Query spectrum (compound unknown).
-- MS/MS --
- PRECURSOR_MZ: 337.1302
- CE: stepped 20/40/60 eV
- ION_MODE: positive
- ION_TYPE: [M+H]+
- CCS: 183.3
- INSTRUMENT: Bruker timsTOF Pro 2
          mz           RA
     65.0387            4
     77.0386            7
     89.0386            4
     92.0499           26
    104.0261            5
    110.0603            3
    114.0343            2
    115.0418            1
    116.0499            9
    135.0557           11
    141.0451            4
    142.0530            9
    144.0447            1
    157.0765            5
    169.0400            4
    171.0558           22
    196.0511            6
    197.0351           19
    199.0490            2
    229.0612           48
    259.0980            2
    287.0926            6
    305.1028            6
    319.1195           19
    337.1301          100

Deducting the [M+H]+ adduct from the precursor gives 337.1302 - 1.0073 = 336.1229 Da.
Candidates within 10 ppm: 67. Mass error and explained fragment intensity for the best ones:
C9H18FN8O3P +1.7 ppm, 91%
C18H16N4O3 +2.0 ppm, 94%
C12H17N8O2P +5.1 ppm, 78%
C18H16N4O3 explains the most fragment signal, so it is taken as the formula (+2.0 ppm, 13 rings plus double bonds).
Explaining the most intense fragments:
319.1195 C18H15N4O2+, loss of water (H2O)
305.1028 C17H13N4O2+, loss of methanol (CH4O)
229.0612 C12H9N2O3+, loss of C6H8N2
197.0351 C11H5N2O2+, loss of C7H12N2O
171.0558 C10H7N2O+, loss of C8H10N2O2
142.0530 C9H6N2+, loss of C9H11N2O3
135.0557 C7H7N2O+, loss of C11H10N2O2
92.0499 C6H6N+, loss of C12H11N3O3
77.0386 C6H5+, loss of C12H12N4O3; phenyl
Portions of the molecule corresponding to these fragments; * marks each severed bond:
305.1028 *C(=O)c1cc(C(=O)Nc2cccc(C)n2)n(-c2ccccc2)n1
229.0612 *C(=O)c1cc(C(=O)OC)nn1-c1ccccc1
197.0351 *C(=O)c1cc(C(*)=O)n(-c2ccccc2)n1
142.0530 *c1cc(*)n(-c2ccccc2)n1
Everything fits COC(=O)c1cc(C(=O)Nc2cccc(C)n2)n(-c2ccccc2)n1, a C18H16N4O3 molecule.
